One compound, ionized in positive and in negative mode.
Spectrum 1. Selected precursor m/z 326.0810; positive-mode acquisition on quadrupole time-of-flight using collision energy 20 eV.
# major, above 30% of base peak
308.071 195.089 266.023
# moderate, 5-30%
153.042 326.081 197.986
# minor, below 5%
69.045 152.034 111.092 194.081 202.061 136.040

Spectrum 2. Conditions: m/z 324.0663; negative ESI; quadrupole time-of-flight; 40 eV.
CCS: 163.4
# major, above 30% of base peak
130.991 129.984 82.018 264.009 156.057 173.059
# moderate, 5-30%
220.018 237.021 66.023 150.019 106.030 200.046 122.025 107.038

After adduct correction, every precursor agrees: 325.0737 from 326.0810 as [M+H]+, 325.0736 from 324.0663 as [M-H]-.
1. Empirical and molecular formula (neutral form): C13H15N3O5S
2. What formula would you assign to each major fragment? from the [M+H]+ precursor, 308.071 C13H14N3O4S+; 266.023 C10H8N3O4S+; 197.986 C7H4NO4S+; 152.034 C7H6NO3+; 69.045 C3H5N2+
3. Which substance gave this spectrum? 3-(1H-imidazole-2-sulfonamido)-4-propoxybenzoic acid
4. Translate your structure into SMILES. c1(C(=O)O)ccc(OCCC)c(NS(=O)(=O)c2ncc[nH]2)c1
